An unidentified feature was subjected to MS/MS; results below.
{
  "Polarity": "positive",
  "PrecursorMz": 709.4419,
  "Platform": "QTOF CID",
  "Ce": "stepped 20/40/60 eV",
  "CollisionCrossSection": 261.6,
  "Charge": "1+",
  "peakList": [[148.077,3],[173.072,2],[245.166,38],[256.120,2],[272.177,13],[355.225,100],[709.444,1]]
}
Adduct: [2M+H]+
Fragments: 355.225 C19H27N6O+; 245.166 C15H21N2O+; 148.077 C9H10NO+
Formula: C19H26N6O
Smiles: Cc1cc(C(=O)N2CCCC(C)C2)ccc1NCc1nnnn1C1CC1
